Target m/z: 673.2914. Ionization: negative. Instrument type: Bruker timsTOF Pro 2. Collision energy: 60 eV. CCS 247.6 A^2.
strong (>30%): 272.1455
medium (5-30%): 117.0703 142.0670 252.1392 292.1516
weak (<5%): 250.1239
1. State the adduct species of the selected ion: [2M-H]-
2. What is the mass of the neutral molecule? 337.1489
3. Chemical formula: C18H21F2NO3
4. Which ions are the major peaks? 292.1516 C17H20F2NO-; 272.1455 C17H19FNO-; 252.1392 C17H18NO-; 142.0670 C7H9FNO-; 117.0703 C9H9-
5. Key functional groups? carboxylic acid, amide, benzene ring, pyrrolidine
6. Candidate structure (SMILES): C(=O)(C1CCC(F)(F)CC1)N1CCC(C(=O)O)(c2ccccc2)C1
